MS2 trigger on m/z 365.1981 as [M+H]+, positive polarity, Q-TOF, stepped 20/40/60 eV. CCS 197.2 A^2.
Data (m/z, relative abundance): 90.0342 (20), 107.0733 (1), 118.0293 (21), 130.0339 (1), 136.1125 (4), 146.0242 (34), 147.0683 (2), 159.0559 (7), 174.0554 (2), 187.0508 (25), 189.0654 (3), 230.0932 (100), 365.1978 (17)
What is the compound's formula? C21H24N4O2. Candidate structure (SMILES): CCN(CCNC(=O)c1cccc(-c2nnc(C)o2)c1)c1ccccc1C. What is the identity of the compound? N-{2-[ethyl(2-methylphenyl)amino]ethyl}-3-(5-methyl-1,3,4-oxadiazol-2-yl)benzamide.
